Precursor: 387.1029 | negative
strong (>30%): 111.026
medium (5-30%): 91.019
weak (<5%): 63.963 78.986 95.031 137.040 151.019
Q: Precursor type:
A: [M-H]-
Q: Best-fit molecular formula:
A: C16H21FN2O6S
Q: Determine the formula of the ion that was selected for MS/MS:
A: C16H20FN2O6S-
Q: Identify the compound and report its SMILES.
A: C1(N(CC(=O)O)C(=O)COc2ccccc2F)CCN(S(C)(=O)=O)CC1
Q: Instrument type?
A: Bruker timsTOF Pro 2
Q: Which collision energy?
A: 60 eV
Q: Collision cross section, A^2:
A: 185.2
